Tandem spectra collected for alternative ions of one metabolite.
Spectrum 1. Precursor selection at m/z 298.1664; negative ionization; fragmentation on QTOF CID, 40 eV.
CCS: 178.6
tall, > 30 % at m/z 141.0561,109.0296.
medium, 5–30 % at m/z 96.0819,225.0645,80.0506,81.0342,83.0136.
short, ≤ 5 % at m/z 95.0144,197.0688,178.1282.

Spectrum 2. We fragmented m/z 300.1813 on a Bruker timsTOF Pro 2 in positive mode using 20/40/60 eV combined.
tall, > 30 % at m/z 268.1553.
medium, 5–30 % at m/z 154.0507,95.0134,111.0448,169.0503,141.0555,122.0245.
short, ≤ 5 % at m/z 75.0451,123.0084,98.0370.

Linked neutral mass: 299.1737 from 298.1664 as [M-H]-; 299.1740 from 300.1813 as [M+H]+
formula	C15H25NO5
fragments	from the [M+H]+ precursor, 268.1553 C14H22NO4+; 169.0503 C8H9O4+; 154.0507 C7H8NO3+; 111.0448 C6H7O2+; 95.0134 C5H3O2+
smiles	COC(OC)c1ccc(C(=O)NC(CO)CC(C)(C)C)o1
